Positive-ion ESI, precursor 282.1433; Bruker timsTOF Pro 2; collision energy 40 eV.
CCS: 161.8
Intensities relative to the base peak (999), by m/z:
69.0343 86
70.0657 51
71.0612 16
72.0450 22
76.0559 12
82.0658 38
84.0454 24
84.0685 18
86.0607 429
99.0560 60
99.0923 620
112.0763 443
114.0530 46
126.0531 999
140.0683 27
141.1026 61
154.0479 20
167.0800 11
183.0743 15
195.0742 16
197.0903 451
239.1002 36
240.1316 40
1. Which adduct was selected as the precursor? [M+H]+
2. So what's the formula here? C11H18F3N3O2
3. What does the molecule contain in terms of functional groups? amide; lactam; tertiary amine; trifluoromethyl
4. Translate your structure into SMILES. CC1CC(=O)NCCN1CC(=O)N(C)CC(F)(F)F
